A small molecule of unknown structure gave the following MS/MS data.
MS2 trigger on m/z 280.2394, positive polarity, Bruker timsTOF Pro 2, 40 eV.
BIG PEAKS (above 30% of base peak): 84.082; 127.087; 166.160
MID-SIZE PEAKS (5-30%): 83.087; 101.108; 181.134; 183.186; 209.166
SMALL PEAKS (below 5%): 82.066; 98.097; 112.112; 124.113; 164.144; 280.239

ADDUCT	[M+H]+
FORMULA	C16H29N3O
GROUPS	tertiary amine, urea, piperidine
NAME	1-(1-cyclohexylpiperidin-4-yl)-3-(cyclopropylmethyl)urea
SMILES	O=C(NCC1CC1)NC1CCN(C2CCCCC2)CC1
